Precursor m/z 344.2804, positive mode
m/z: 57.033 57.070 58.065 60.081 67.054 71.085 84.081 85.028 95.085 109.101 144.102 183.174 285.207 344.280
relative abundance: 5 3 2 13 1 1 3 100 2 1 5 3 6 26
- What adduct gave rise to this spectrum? [M]+
- Provide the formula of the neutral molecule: C19H38NO4+
- What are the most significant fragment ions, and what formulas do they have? 285.207 C16H29O4+; 85.028 C4H5O2+; 60.081 C3H10N+
- Ontology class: Lipids and lipid-like molecules > Fatty Acyls > Fatty acid esters
- Where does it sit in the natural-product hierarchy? Fatty acids; Fatty esters; Fatty acyl carnitines
- In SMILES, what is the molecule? CCCCCCCCCCCC(=O)OC(CC(=O)O)C[N+](C)(C)C
- Name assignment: Lauroylcarnitine
- Which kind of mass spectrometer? Orbitrap ID-X, MSn scans merged into one pseudo-MS2
- Which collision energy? merged NCE 20/30/40/60
